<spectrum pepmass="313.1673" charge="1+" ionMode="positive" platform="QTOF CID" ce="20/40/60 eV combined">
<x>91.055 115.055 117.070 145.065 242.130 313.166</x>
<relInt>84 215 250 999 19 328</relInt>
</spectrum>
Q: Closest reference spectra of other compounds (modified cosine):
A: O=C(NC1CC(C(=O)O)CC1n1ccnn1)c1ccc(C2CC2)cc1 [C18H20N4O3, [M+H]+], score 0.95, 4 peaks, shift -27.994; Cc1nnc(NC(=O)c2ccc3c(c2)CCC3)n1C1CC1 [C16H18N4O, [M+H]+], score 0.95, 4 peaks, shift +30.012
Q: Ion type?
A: [M+H]+
Q: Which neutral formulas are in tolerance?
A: C10H20N10S (+2.3 ppm), C9H25ClN8S (-3.6 ppm), C17H20N4O2 (+4.5 ppm); 31 CHNOPSFCl formulas within 10 ppm
Q: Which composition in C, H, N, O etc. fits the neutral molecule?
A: C17H20N4O2
Q: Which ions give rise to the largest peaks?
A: 145.065 C10H9O+; 117.070 C9H9+; 115.055 C9H7+
Q: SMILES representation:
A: c1(C2CN(C(=O)c3ccc4c(c3)CCC4)CCO2)nc(C)n[nH]1
